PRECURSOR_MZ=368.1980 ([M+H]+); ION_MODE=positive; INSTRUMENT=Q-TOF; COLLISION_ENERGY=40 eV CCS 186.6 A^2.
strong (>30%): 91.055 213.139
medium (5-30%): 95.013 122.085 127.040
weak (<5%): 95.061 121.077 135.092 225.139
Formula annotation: C21H25N3O3
Structure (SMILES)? COC(=O)C1(C(=O)N2CC(C)(C)C2c2nccn2Cc2ccccc2)CC1
Which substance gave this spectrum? methyl 1-[2-(1-benzyl-1H-imidazol-2-yl)-3,3-dimethylazetidine-1-carbonyl]cyclopropane-1-carboxylate
